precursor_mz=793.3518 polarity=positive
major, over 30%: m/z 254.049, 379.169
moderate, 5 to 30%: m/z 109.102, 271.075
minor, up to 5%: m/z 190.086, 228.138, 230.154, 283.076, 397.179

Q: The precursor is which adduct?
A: [2M+H]+
Q: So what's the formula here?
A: C19H28N2O5S
Q: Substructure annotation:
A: amide, sulfone, alcohol, benzene ring, piperidine
Q: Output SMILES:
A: CCCC1(O)CCN(C(=O)c2ccc(S(=O)(=O)CC(=O)N(C)C)cc2)CC1
Q: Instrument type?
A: Bruker timsTOF Pro 2
Q: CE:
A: 60 eV
Q: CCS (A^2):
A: 278.2
